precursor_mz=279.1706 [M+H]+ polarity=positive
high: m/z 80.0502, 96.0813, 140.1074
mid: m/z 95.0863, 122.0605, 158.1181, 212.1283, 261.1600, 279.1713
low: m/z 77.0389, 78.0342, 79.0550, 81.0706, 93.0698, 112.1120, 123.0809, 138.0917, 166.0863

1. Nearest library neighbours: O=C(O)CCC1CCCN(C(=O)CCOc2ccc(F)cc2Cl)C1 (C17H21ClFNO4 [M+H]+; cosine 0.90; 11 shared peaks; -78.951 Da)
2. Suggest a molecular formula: C15H22N2O3
3. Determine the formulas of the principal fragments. 261.1600 C15H21N2O2+, 212.1283 C11H18NO3+, 158.1181 C8H16NO2+, 140.1074 C8H14NO+, 122.0605 C7H8NO+, 96.0813 C6H10N+, 95.0863 C7H11+, 80.0502 C5H6N+
4. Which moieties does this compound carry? carboxylic acid; amide; piperidine
5. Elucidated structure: O=C(O)CCC1CCCN(C(=O)CCn2cccc2)C1
6. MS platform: Bruker timsTOF Pro 2
7. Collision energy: 20/40/60 eV combined
8. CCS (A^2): 161.1
